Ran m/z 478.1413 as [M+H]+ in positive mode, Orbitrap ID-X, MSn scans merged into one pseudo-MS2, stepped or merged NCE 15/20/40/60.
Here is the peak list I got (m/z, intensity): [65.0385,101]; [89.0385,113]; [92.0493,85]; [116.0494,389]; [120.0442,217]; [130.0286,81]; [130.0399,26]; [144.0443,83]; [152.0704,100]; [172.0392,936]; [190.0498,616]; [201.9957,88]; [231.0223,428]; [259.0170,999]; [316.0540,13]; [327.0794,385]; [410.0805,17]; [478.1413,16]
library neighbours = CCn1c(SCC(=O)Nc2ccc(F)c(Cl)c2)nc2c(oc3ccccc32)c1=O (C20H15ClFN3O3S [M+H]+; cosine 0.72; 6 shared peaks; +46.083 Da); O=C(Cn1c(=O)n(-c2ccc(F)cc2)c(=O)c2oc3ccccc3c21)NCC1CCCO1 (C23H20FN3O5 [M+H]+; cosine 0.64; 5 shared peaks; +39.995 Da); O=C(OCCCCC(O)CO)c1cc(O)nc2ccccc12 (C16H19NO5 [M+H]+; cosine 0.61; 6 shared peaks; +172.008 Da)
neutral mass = 477.1358
candidate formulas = C16H31NO11S2 (+0.4 ppm), C27H24ClNO5 (-0.6 ppm), C22H24ClF4NO4 (+2.1 ppm), C25H23N3O5S (-3.8 ppm); 171 CHNOPSFCl formulas within 5 ppm
formula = C25H23N3O5S
precursor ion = C25H24N3O5S+
fragments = 259.0170 C12H7N2O3S+, 190.0498 C10H8NO3+, 172.0392 C10H6NO2+
smiles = COC(=O)c1ccccc1NC(=O)CSc1nc2c(oc3ccccc32)c(=O)n1C1CCCC1
